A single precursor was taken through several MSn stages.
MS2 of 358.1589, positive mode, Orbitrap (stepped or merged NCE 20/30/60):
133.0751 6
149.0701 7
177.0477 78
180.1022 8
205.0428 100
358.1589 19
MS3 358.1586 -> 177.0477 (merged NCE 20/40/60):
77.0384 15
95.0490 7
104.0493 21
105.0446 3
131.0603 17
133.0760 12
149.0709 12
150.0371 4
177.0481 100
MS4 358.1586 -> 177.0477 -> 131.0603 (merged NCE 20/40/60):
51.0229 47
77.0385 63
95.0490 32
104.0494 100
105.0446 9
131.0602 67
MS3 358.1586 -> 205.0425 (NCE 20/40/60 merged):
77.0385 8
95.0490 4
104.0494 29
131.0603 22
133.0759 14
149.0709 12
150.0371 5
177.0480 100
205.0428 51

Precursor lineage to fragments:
C19H24N3O2S+ -(C10H15NO2)-> C9H9N2S+ -(CH2S)-> C8H7N2+
C19H24N3O2S+ -(C9H15NO)-> C10H9N2OS+
Question: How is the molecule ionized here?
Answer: [M+H]+
Question: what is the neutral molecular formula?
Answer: C19H23N3O2S
Question: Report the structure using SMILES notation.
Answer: COCCn1c(C)cc(C(=O)CSc2nc(C)cc(C)c2C#N)c1C
